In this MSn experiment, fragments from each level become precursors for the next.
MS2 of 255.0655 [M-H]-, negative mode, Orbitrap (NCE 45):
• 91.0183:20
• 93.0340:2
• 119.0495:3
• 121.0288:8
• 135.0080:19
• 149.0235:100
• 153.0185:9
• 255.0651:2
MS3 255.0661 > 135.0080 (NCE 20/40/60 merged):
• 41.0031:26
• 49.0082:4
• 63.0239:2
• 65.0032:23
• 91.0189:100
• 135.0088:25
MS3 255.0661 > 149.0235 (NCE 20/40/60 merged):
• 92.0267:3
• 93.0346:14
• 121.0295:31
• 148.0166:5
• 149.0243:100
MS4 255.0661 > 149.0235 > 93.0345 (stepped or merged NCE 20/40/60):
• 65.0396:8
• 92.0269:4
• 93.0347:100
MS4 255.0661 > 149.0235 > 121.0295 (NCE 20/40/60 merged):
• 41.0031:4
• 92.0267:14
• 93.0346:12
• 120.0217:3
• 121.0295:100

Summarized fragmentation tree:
C15H11O4- -(C8H8O)-> C7H3O3-
C15H11O4- -(C7H6O)-> C8H5O3- -(C2O2)-> C6H5O-
C15H11O4- -(C7H6O)-> C8H5O3- -(CO)-> C7H5O2-
{"formula": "C15H12O4", "np_class": "Shikimates and Phenylpropanoids > Isoflavonoids > Isoflavanones", "name": "s-dihydrodaidzein", "smiles": "c1cc(C2COc3cc(O)ccc3C2=O)ccc1O", "reported_from": "Pericopsis mooniana, Glycyrrhiza uralensis"}
